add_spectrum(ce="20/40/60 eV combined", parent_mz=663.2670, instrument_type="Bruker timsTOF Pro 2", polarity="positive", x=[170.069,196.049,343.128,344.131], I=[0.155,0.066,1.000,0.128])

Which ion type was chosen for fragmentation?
[2M+Na]+
Top-ranked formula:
C17H16N6O
Key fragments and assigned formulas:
343.128 C17H16N6NaO+; 196.049 C9H7N3NaO+; 170.069 C8H9N3Na+
Structure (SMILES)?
O=C(NCc1cn2ccccc2n1)NCc1cn2ccccc2n1
